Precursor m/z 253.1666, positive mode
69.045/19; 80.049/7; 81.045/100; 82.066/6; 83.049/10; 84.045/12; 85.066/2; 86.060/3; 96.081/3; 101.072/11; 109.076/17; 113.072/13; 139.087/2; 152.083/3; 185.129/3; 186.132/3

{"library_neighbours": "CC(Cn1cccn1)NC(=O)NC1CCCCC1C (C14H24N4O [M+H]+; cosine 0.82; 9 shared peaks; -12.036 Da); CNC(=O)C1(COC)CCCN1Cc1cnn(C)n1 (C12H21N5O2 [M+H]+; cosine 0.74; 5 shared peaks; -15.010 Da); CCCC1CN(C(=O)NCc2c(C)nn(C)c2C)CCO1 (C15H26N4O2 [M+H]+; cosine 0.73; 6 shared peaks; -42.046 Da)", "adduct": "[M+H]+", "candidate_formulas": "C9H21FN4O3 (-1.8 ppm), C12H20N4O2 (+2.8 ppm), C10H25N2O3P (-3.8 ppm), C7H21ClN8 (+6.2 ppm), C11H24O6 (+8.1 ppm); 6 CHNOPSFCl formulas within 10 ppm", "formula": "C12H20N4O2", "smiles": "CC(Cn1cccn1)NC(=O)NCC1CCOC1", "instrument": "Bruker timsTOF Pro 2", "collision_energy": "60 eV", "ccs": "156.5"}
